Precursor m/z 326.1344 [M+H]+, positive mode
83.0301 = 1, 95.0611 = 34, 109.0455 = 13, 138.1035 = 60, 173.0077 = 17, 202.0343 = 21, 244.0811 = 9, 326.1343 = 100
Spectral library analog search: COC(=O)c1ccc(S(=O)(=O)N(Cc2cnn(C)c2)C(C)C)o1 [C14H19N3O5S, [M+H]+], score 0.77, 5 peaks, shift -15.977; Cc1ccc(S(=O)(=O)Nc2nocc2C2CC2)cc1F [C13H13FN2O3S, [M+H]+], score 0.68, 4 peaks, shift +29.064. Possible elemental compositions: C20H17F2NO (-2.1 ppm), C15H20FN3O2S (+3.4 ppm), C10H21ClFN7S (+6.0 ppm), C9H20ClF4N5O (-6.5 ppm), C9H21Cl2N9 (-7.9 ppm); 46 CHNOPSFCl formulas within 10 ppm. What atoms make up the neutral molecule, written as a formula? C15H20FN3O2S. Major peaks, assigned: 202.0343 C8H9FNO2S+, 173.0077 C7H6FO2S+, 109.0455 C7H6F+. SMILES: Cc1cc(F)ccc1S(=O)(=O)N(Cc1cnn(C)c1)C(C)C. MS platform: Bruker timsTOF Pro 2. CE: stepped 20/40/60 eV.
